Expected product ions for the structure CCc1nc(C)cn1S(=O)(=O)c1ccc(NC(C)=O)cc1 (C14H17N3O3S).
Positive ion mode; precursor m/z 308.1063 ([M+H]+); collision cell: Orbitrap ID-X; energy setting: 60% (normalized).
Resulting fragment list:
#m/z Intensität
43.0181 2.1
56.0496 2.1
65.0387 100.0
79.0543 2.6
92.0497 18.3
93.0337 39.4
96.0686 3.8
106.0653 3.6
108.0447 41.4
109.0764 10.5
110.0603 2.0
111.0920 98.3
134.0606 45.3
156.0120 2.5
